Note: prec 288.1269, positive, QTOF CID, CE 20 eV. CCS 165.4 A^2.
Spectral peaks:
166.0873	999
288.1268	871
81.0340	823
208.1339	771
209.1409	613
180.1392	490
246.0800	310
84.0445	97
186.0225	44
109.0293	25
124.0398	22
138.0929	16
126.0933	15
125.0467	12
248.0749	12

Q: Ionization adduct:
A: [M+H]+
Q: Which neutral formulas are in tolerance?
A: C11H15F2N5O2 (+0.8 ppm), C13H21NO4S (+1.7 ppm), C6H16ClF2N9 (+3.8 ppm), C11H18FN5OS (-6.9 ppm); 26 CHNOPSFCl formulas within 10 ppm
Q: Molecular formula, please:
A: C13H21NO4S
Q: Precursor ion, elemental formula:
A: C13H22NO4S+
Q: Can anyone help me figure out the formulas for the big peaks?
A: 208.1339 C12H18NO2+, 166.0873 C9H12NO2+, 81.0340 C5H5O+
Q: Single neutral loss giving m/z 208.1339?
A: CH4O2S
Q: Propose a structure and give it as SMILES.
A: CS(=O)(=O)Cc1ccc(C(=O)N(C(C)C)C(C)C)o1
